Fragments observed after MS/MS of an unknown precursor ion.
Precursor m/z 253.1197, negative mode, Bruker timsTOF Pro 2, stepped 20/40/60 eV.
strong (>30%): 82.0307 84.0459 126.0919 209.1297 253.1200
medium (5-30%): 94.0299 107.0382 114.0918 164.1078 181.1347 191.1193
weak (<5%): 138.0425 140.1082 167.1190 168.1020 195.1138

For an [M-H]- ion, the uncharged species has mass 253.1197 + 1.0073 = 254.1270 Da.
We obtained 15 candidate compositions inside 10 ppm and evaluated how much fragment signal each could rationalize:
C12H18N2O4 +1.3 ppm, 100%
C10H20F2N2OS +2.1 ppm, 61%
C9H19FN2O5 -3.2 ppm, 93%
C7H19ClN6O2 +4.6 ppm, 62%
C10H15FN6O -8.5 ppm, 72%
Best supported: C12H18N2O4, mass error +1.3 ppm, RDBE 5.
Peak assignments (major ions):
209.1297 C11H17N2O2-, loss of carbon dioxide (CO2)
181.1347 C10H17N2O-, loss of C2O3
126.0919 C7H12NO-, loss of C5H5NO3
114.0918 C6H12NO-, loss of C6H5NO3
94.0299 C5H4NO-, loss of C7H13NO3
84.0459 C4H6NO-, loss of C8H11NO3
82.0307 C4H4NO-, loss of C8H13NO3
Taken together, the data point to Cc1ncoc1C(=O)N(CC(=O)O)CC(C)(C)C (C12H18N2O4).
